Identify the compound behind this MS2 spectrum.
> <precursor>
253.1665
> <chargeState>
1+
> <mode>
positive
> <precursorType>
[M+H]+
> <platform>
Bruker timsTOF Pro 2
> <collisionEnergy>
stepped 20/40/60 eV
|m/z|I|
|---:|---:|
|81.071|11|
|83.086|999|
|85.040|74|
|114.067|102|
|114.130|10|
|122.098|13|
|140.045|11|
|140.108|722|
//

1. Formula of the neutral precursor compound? C12H20N4O2
2. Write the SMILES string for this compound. C1CCCCC1N(C)C(=O)NCc1nc(C)no1
3. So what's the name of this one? 1-cyclohexyl-1-methyl-3-[(3-methyl-1,2,4-oxadiazol-5-yl)methyl]urea
